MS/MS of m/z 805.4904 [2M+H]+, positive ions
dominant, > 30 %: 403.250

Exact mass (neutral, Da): 402.2420
What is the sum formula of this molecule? C25H30N4O
MS2 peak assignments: 403.250 C25H31N4O+
Rings/DBs: 13
Which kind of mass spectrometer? Bruker timsTOF Pro 2
CE: 20 eV
Collision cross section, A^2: 288.1
